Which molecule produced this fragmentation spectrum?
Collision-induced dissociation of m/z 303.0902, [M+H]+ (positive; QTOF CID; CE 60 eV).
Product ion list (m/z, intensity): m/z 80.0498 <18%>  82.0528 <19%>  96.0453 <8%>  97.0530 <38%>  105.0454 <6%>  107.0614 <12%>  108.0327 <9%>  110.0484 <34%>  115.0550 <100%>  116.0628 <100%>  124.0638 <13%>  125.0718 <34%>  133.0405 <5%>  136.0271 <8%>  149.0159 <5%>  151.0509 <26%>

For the [M+H]+ case the neutral comes to 303.0902 - 1.0073 = 302.0829 Da.
54 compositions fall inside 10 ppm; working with C16H15ClN2O2 (+2.4 ppm; RDBE 10).
Candidate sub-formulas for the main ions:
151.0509 C7H7N2O2+, loss of C9H9Cl
125.0718 C6H9N2O+, loss of C10H7ClO
116.0628 C9H8+, loss of C7H8ClN2O2
115.0550 C9H7+, loss of C7H9ClN2O2
110.0484 C5H6N2O+, loss of C11H10ClO
82.0528 C4H6N2+, loss of C12H10ClO2
80.0498 C5H6N+, loss of C11H10ClNO2
The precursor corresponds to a C16H15ClN2O2 species with structure Cn1cc(NC(=O)C2(c3cccc(Cl)c3)CC2)ccc1=O.
